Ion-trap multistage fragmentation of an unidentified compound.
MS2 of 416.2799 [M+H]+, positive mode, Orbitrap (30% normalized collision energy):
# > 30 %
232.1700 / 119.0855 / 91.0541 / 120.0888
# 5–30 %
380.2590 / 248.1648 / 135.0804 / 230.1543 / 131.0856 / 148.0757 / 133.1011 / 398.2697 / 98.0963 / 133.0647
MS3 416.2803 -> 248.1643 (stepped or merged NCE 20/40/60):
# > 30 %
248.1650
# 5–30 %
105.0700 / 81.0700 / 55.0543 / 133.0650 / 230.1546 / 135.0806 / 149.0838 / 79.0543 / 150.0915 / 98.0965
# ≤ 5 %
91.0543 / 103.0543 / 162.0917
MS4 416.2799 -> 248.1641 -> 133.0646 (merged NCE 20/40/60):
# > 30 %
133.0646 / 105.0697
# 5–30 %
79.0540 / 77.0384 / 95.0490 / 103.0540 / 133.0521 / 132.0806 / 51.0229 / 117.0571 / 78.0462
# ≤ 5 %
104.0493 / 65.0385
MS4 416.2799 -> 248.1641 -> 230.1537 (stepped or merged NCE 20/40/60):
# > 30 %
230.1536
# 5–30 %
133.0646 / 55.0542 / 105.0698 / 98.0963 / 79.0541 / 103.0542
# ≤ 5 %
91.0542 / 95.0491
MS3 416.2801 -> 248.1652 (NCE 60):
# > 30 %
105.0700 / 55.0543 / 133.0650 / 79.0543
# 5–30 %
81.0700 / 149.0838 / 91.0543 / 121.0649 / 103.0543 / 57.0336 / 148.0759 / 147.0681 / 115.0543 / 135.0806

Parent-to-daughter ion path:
C25H38NO4+ -(C10H16O2)-> C15H22NO2+ -(C6H13NO)-> C9H9O+
C25H38NO4+ -(C10H16O2)-> C15H22NO2+ -(H2O)-> C15H20NO+
Neutral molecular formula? C25H37NO4
Translate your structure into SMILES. OCc1cc(C(O)CNCCCCCCOCCCCc2ccccc2)ccc1O
Proposed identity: salmeterol
